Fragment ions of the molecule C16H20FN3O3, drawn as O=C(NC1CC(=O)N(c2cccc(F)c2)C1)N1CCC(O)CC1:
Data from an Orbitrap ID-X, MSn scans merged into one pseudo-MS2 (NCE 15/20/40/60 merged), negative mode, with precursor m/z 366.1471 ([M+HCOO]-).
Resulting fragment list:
41.998 = 55% CNO-, 44.998 = 46%, 110.041 = 5% C6H5FN-, 134.041 = 5% C8H5FN-, 143.083 = 23% C6H11N2O2-,
176.052 = 100% C10H7FNO-, 177.047 = 38% C9H6FN2O-, 320.141 = 80% C16H19FN3O3-
